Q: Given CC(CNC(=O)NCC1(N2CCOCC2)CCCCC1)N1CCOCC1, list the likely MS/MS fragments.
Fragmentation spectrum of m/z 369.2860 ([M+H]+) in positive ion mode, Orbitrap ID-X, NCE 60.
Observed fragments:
44.0494=22 <C2H6N+>
58.0650=320 <C3H8N+>
67.0541=45 <C5H7+>
70.0650=104 <C4H8N+>
88.0755=999 <C4H10NO+>
93.0698=23 <C7H9+>
95.0854=314 <C7H11+>
101.0708=177 <C4H9N2O+>
112.1120=45 <C7H14N+>
127.0864=21 <C6H11N2O+>
128.1069=323 <C7H14NO+>
138.0914=26 <C8H12NO+>
171.1129=250 <C8H15N2O2+>
195.1492=98 <C11H19N2O+>
